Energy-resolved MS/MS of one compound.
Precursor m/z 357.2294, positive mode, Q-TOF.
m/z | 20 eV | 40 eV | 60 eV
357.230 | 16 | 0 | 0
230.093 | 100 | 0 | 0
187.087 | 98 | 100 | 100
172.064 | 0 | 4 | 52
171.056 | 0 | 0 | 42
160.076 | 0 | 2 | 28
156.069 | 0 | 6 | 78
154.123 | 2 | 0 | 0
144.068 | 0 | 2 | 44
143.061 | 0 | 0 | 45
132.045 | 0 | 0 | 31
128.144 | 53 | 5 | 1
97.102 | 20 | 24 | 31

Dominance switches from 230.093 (C12H12N3O2+) to 187.087 (C11H11N2O+) across the collision energy range.
ADDUCT: [M+H]+
FRAGMENTS: 230.093 C12H12N3O2+; 187.087 C11H11N2O+; 172.064 C10H8N2O+; 171.056 C10H7N2O+; 156.069 C10H8N2+; 144.068 C9H8N2+; 143.061 C9H7N2+; 128.144 C8H18N+
FORMULA: C20H28N4O2
SMILES: COc1ccc(-n2ccc(CNC(=O)N(C)C3CCC(C)CC3)n2)cc1
